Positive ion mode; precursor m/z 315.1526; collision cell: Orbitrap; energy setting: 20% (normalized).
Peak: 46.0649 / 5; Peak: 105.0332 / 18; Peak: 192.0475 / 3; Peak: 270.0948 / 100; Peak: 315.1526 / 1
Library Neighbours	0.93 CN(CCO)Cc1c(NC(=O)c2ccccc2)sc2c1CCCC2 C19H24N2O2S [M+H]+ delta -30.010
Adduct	[M+H]+
Candidate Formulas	C18H22N2OS (+0.1 ppm), C10H26N4O3S2 (+2.2 ppm), C14H25ClF2O3 (-2.2 ppm), C15H23FN2O2S (-3.5 ppm), C13H17F3N6 (-4.3 ppm); 16 CHNOPSFCl formulas within 5 ppm
Formula	C18H22N2OS
Neutral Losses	C2H7N (dimethylamine or ethylamine) to 270.0948
Diagnostic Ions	105.0332 = benzoyl
Groups	amide; tertiary amine; benzene ring; thiophene
Smiles	CN(C)Cc1sc2c(c1NC(=O)c1ccccc1)CCCC2
